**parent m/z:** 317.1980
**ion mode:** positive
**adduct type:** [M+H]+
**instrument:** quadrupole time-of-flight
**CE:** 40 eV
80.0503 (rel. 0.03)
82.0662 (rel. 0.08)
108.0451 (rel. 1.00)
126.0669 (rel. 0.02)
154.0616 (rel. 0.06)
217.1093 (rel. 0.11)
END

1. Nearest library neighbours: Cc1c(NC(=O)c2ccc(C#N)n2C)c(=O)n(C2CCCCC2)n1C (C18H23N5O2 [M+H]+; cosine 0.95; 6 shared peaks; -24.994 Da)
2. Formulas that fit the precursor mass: C12H27F3N4S (-0.4 ppm), C17H24N4O2 (+2.5 ppm), C16H29ClN2O2 (-3.3 ppm), C12H24F4N4O (+6.6 ppm), C12H22F2N8 (-8.9 ppm); 18 CHNOPSFCl formulas within 10 ppm
3. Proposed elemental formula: C17H24N4O2
4. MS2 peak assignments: 217.1093 C11H13N4O+; 154.0616 C6H8N3O2+; 108.0451 C6H6NO+; 82.0662 C5H8N+
5. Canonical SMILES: Cc1c(NC(=O)c2cccn2C)c(=O)n(C2CCCCC2)n1C
